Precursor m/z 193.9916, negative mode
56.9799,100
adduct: [M-H]-
neutral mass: 194.9990
candidate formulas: C6H7F2NS2 (+0.4 ppm), C8H5NO3S (-0.7 ppm), C5H3F2NO5 (+4.9 ppm)
formula: C8H5NO3S
smiles: O=C(O)c1cnc(-c2ccoc2)s1
instrument: Orbitrap ID-X
collision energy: 60% (normalized)
